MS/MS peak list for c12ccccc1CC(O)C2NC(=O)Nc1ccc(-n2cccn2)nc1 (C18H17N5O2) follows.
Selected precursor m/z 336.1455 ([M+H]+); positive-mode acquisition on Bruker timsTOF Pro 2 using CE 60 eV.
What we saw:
<pre>
  (117.0574; 100)
  (119.0246; 78)
  (187.0622; 70)
  (158.0484; 48)
  (133.0403; 33)
  (160.0515; 23)
  (91.0298; 21)
  (116.0503; 15)
  (131.0607; 15)
  (104.0504; 12)
  (93.0455; 11)
  (130.0535; 10)
  (134.0714; 10)
  (76.0187; 7)
  (89.0393; 6)
  (137.0346; 5)
</pre>
CCS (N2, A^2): 181.9
